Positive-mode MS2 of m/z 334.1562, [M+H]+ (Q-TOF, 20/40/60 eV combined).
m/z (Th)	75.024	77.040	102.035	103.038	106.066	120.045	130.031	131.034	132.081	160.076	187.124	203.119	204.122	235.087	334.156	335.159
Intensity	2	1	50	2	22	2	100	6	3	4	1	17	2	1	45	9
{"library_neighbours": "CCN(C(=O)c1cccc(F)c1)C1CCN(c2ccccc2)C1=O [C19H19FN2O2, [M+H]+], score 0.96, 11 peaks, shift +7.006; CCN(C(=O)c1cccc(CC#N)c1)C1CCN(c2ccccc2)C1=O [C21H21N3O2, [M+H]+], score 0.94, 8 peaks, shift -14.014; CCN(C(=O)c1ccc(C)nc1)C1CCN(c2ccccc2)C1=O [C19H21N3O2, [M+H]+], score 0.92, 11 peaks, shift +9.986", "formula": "C20H19N3O2", "fragments": "130.031 C8H4NO+; 106.066 C7H8N+; 102.035 C7H4N+", "rdbe": "13", "smiles": "CCN(C(=O)c1ccc(C#N)cc1)C1CCN(c2ccccc2)C1=O"}
